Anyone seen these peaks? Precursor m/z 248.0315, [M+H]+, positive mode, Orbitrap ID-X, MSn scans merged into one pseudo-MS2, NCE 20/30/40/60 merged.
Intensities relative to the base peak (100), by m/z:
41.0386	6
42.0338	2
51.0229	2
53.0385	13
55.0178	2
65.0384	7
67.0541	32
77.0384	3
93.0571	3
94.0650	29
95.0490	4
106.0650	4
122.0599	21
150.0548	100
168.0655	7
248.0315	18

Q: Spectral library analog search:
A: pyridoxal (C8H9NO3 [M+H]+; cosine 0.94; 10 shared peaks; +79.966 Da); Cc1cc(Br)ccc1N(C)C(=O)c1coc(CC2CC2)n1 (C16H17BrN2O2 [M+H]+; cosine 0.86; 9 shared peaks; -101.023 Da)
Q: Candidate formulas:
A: C13H4F3NO (-1.1 ppm), C8H10NO6P (-1.4 ppm), C8H10FN3OS2 (-2.9 ppm), C9H11FNO2PS (+4.1 ppm); 13 CHNOPSFCl formulas within 5 ppm
Q: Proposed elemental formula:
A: C8H10NO6P
Q: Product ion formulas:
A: 150.0548 C8H8NO2+, 122.0599 C7H8NO+, 94.0650 C6H8N+
Q: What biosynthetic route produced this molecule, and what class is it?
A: Alkaloids > Nicotinic acid alkaloids
Q: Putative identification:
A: pyridoxal phosphate
Q: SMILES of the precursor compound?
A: Cc1ncc(COP(=O)(O)O)c(C=O)c1O
Q: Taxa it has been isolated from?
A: Homo sapiens, Escherichia coli
